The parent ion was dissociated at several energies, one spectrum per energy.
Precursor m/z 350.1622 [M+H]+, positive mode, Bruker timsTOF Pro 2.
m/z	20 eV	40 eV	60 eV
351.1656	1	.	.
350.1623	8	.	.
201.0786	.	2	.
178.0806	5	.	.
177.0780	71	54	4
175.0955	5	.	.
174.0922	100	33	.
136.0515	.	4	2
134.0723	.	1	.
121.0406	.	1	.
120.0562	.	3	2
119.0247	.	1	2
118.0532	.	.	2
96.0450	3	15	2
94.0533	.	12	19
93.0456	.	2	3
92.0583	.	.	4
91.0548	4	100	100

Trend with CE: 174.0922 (C11H12NO+) dominant early, 91.0548 (C7H7+) dominant late.
Write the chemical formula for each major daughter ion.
177.0780 C8H9N4O+; 174.0922 C11H12NO+; 96.0450 C5H6NO+; 94.0533 C5H6N2+; 91.0548 C7H7+
Composition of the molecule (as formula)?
C19H19N5O2
Structure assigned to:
1-benzyl-4-{[3-(3-methyl-1,2,4-oxadiazol-5-yl)pyridin-2-yl]amino}pyrrolidin-2-one
Molecular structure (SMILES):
Cc1noc(-c2cccnc2NC2CC(=O)N(Cc3ccccc3)C2)n1
